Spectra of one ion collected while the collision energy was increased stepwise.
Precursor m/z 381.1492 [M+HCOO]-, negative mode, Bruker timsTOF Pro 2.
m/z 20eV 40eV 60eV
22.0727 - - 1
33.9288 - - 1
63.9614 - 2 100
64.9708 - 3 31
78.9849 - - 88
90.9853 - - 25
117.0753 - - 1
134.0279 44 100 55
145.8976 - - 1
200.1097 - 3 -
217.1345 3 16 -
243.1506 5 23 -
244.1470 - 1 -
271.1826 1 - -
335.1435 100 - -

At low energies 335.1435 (C17H23N2O3S-) dominates the spectrum; 63.9614 (O2S-) does so at high energies.
Question: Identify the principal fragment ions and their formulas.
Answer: 335.1435 C17H23N2O3S-, 243.1506 C15H19N2O-, 217.1345 C13H17N2O-, 134.0279 C4H8NO2S-, 90.9853 C2H3O2S-, 78.9849 CH3O2S-, 64.9708 HO2S-, 63.9614 O2S-
Question: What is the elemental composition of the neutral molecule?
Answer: C17H24N2O3S
Question: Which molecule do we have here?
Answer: N-[(1-methyl-1,2,3,4-tetrahydronaphthalen-1-yl)methyl]-1,1-dioxo-1lambda6-thiomorpholine-4-carboxamide
Question: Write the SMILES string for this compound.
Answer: CC1(CNC(=O)N2CCS(=O)(=O)CC2)CCCc2ccccc21
